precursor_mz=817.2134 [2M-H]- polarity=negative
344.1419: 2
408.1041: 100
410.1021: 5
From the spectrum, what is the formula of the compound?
C21H19N3O4S
Which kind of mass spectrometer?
Bruker timsTOF Pro 2
Energy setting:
20/40/60 eV combined
CCS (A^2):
268.3
